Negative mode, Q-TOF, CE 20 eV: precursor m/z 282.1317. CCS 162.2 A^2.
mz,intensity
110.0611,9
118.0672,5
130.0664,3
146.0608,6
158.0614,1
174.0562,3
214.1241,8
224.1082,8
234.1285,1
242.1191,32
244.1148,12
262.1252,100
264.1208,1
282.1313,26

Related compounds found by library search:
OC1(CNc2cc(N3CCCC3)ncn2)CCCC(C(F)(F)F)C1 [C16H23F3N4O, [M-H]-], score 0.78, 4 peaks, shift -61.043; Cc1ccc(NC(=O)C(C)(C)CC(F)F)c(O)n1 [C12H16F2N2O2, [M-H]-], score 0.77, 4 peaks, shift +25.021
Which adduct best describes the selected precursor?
[M-H]-
Write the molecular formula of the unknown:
C15H19F2NO2
What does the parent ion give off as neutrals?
FH (hydrogen fluoride) to 262.1252
Connectivity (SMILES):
CC(C)(CC(F)F)C(=O)NC1c2ccccc2CC1O
